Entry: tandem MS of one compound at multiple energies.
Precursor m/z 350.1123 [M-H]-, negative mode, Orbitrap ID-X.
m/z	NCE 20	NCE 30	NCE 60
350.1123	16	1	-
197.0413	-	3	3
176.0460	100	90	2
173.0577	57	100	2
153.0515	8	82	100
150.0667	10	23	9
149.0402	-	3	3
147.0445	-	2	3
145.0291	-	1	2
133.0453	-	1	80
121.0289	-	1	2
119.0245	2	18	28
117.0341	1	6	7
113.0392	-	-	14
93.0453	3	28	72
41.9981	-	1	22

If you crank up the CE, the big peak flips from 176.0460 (C8H6N3O2-) to 153.0515 (C9H7F2-).
FRAGMENTS: 176.0460 C8H6N3O2-, 173.0577 C9H8F3-, 153.0515 C9H7F2-, 150.0667 C7H8N3O-, 133.0453 C9H6F-, 119.0245 C6H3N2O-, 113.0392 C9H5-, 93.0453 C5H5N2-
FORMULA: C17H16F3N3O2
NAME: N-methyl-6-{2-[4-(trifluoromethyl)phenyl]propanamido}pyridine-3-carboxamide
SMILES: CC(C(=O)Nc1ccc(C(=O)NC)cn1)c1ccc(C(F)(F)F)cc1
